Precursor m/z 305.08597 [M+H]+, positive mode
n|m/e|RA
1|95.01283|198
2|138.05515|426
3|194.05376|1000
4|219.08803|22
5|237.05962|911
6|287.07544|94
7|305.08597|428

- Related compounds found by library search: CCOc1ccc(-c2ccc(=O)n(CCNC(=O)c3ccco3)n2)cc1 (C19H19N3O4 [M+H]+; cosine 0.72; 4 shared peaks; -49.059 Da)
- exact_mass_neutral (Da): 304.0783
- Which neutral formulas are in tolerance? C11H11F3N4O3 (+1.2 ppm), C8H21ClN4O2S2 (-2.5 ppm), C9H16F3N2O4P (-4.2 ppm), C10H16ClF3N2O3 (-4.8 ppm), C8H18ClFN4O3S (+4.9 ppm); 30 CHNOPSFCl formulas within 5 ppm
- Give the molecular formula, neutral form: C11H11F3N4O3
- Top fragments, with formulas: 237.05962 C7H8F3N4O2+, 194.05376 C6H7F3N3O+, 138.05515 C7H8NO2+
- Fragment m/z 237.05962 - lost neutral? C4H4O
- SMILES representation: O=c1n(CCNC(=O)c2ccco2)nc(C(F)(F)F)n1C
- Instrument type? Orbitrap ID-X
- Energy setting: 20% (normalized)
